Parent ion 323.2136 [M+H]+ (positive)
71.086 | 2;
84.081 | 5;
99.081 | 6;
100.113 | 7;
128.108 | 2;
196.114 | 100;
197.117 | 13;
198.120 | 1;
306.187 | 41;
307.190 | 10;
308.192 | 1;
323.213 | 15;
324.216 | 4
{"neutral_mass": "322.2057", "formula": "C18H27FN2O2", "fragments": "306.187 C18H25FNO2+; 196.114 C11H15FNO+; 100.113 C6H14N+; 99.081 C6H11O+; 84.081 C5H10N+", "neutral_losses": "H3N (ammonia) to 306.187", "groups": "amide; primary amine; benzene ring; piperidine; aryl fluoride", "smiles": "CCC(CC)(CN)C(=O)N1CCC(Oc2ccc(F)cc2)CC1", "instrument": "Bruker timsTOF Pro 2", "collision_energy": "20 eV", "ccs": "182.4"}
